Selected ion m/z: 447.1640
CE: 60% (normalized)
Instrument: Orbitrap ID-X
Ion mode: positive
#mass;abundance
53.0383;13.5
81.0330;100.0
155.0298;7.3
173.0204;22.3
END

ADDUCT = [M+H]+
FORMULA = C22H21F3N4O3
PRECURSOR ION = C22H22F3N4O3+
SMILES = O=C(NCc1ccco1)c1cc(C2CCN(C(=O)c3cccc(C(F)(F)F)c3)CC2)[nH]n1
